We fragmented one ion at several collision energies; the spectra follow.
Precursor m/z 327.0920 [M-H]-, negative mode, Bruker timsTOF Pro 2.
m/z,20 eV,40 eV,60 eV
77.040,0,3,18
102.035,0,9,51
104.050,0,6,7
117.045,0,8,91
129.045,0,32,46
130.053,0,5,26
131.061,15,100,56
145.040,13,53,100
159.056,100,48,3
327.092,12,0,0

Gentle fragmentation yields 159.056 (C9H7N2O-) as the main ion, while stronger fragmentation makes 145.040 (C8H5N2O-) the main ion.
MS2 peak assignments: 159.056 C9H7N2O-, 145.040 C8H5N2O-, 131.061 C8H7N2-, 130.053 C8H6N2-, 117.045 C7H5N2-. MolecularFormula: C16H16N4O2S. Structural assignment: c1cccc2ncc(=O)n(CC(=O)NCc3nc(C)c(C)s3)c12.
